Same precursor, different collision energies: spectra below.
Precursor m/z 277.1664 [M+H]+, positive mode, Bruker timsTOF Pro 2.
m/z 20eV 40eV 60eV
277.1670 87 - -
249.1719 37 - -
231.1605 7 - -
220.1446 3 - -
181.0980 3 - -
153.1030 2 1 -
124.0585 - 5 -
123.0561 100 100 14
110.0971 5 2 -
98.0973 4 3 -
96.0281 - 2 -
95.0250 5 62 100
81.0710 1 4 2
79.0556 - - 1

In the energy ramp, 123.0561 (C6H7N2O+) starts as the base peak and 95.0250 (C4H3N2O+) ends as it.
Major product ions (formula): 249.1719 C13H21N4O+, 123.0561 C6H7N2O+, 95.0250 C4H3N2O+. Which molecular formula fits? C14H20N4O2. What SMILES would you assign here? n1(CC)cc(C(=O)N2CC(=O)NC3CCCCC32)cn1. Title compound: 4-(1-ethyl-1H-pyrazole-4-carbonyl)-decahydroquinoxalin-2-one.
